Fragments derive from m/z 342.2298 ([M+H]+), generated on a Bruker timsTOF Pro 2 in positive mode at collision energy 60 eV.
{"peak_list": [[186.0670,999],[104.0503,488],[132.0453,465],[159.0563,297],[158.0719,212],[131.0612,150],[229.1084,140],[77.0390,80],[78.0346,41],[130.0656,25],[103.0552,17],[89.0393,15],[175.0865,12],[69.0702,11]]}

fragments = 186.0670 C10H8N3O+, 158.0719 C9H8N3+, 104.0503 C7H6N+
diagnostic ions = 77.0390 = phenyl
formula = C19H27N5O
groups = amide; tertiary amine; benzene ring
smiles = Cc1cc(-n2cncn2)ccc1C(=O)N(CCN(C)C)C1CCCC1
